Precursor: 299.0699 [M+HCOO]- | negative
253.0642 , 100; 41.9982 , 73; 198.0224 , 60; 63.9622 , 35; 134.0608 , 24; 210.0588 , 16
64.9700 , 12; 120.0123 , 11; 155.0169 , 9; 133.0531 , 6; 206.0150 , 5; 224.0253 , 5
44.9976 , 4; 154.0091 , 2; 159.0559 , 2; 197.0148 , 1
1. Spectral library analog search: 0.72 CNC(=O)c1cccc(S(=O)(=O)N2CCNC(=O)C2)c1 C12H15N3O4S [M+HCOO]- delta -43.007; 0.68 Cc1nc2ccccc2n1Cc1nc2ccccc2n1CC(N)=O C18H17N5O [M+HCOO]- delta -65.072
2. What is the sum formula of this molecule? C11H14N2O3S
3. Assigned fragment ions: 253.0642 C11H13N2O3S-; 198.0224 C8H8NO3S-; 134.0608 C8H8NO-; 63.9622 O2S-; 41.9982 CNO-
4. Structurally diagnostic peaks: 41.9982 = cyanate
5. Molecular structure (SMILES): Cc1ccc(S(=O)(=O)NC2CC2)cc1C(N)=O
6. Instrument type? Orbitrap ID-X, MSn scans merged into one pseudo-MS2
7. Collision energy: NCE 15/20/40/60 merged
